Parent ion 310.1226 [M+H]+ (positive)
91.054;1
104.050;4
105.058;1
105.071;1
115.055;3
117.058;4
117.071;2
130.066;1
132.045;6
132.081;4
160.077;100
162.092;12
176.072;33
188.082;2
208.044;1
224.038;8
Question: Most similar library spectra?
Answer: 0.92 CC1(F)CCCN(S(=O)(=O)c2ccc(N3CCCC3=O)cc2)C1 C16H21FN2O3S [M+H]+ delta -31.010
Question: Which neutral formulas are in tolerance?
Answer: C8H18F3N3O6 (+1.8 ppm), C14H19N3O3S (+2.0 ppm), C13H21ClFNO4 (+3.3 ppm), C14H22ClF2NS (+7.7 ppm); 38 CHNOPSFCl formulas within 10 ppm
Question: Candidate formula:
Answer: C14H19N3O3S
Question: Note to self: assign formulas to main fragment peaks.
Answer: 224.038 C10H10NO3S+; 162.092 C10H12NO+; 160.077 C10H10NO+; 132.081 C9H10N+; 132.045 C8H6NO+
Question: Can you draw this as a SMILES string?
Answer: NC1CCN(S(=O)(=O)c2ccc(N3CCCC3=O)cc2)C1
Question: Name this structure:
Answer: 1-{4-[(3-aminopyrrolidin-1-yl)sulfonyl]phenyl}pyrrolidin-2-one
Question: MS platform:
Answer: Bruker timsTOF Pro 2
Question: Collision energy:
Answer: 40 eV
Question: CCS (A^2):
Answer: 178.4
